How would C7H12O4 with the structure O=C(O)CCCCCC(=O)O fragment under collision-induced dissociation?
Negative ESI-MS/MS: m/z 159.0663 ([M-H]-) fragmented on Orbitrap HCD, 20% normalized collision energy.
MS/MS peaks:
95.0499/0.062(C6H7O-)  97.0656/1.000(C6H9O-)  115.0762/0.280(C6H11O2-)  141.0555/0.034(C7H9O3-)  159.0661/0.383(C7H11O4-)
